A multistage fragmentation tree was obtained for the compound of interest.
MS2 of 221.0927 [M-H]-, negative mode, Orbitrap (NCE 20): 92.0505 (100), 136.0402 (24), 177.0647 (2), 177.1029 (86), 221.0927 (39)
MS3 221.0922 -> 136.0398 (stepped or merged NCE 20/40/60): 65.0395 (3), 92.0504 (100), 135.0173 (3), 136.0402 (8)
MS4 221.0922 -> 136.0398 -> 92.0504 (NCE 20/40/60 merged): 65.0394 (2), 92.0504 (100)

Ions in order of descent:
C11H13N2O3- -(C4H7NO)-> C7H6NO2- -(CO2)-> C6H6N-
formula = C11H14N2O3
smiles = CC(C)NC(=O)Nc1ccc(C(=O)O)cc1
